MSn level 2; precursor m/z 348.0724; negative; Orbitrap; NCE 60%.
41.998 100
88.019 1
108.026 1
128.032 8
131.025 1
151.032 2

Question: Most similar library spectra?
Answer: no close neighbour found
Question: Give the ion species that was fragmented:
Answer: [M-H]-
Question: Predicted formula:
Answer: C17H14ClF2N3O
Question: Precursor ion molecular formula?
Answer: C17H13ClF2N3O-
Question: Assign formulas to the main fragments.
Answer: 128.032 C6H4F2N-, 41.998 CNO-
